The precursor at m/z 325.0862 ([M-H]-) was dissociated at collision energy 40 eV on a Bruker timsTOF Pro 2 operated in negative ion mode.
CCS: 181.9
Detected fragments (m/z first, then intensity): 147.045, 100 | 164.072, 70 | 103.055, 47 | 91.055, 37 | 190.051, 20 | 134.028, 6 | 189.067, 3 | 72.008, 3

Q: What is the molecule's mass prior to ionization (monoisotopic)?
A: 326.0936
Q: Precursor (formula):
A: C14H17N2O5S-
Q: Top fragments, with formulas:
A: 164.072 C9H10NO2-, 147.045 C9H7O2-, 103.055 C8H7-
Q: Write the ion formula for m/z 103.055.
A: C8H7-
Q: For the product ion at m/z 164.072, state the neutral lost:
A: C5H7NO3S
Q: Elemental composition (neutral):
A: C14H18N2O5S
Q: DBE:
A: 7
Q: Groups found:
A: carboxylic acid; urea; benzene ring
Q: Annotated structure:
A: O=C(O)C(Cc1ccccc1)NC(=O)N1CCS(=O)(=O)CC1
